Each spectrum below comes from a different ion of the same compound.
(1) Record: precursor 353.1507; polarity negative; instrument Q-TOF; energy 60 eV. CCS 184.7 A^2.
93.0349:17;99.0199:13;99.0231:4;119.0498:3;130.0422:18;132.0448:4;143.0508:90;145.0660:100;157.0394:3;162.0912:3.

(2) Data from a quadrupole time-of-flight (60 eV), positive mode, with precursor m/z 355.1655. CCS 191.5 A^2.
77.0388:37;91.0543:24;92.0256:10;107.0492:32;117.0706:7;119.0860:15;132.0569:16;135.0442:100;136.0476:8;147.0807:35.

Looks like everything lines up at 354.1580 from 353.1507 as [M-H]-; 354.1582 from 355.1655 as [M+H]+ neutral.
1. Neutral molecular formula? C20H22N2O4
2. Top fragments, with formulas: from the [M+H]+ precursor, 147.0807 C10H11O+; 135.0442 C8H7O2+; 107.0492 C7H7O+; 91.0543 C7H7+; 77.0388 C6H5+
3. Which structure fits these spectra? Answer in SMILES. COc1ccccc1C(=O)NCC(=O)NC1CCCc2c(O)cccc21
